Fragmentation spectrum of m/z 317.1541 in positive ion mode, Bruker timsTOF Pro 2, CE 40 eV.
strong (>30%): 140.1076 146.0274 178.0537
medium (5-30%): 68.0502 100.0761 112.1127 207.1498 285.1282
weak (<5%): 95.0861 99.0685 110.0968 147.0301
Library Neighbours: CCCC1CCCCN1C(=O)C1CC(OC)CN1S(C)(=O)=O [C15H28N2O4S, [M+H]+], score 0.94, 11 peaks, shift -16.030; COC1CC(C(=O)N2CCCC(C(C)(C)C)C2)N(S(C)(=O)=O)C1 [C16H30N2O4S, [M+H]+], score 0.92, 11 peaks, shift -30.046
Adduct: [M+H]+
Neutral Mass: 316.1457
Candidate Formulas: C14H24N2O4S (+3.6 ppm), C10H24N2O9 (-4.3 ppm), C12H26F2N2OS2 (+4.3 ppm); 44 CHNOPSFCl formulas within 10 ppm
Formula: C14H24N2O4S
Smiles: COC1CC(C(=O)N2CC3CCCC3C2)N(S(C)(=O)=O)C1
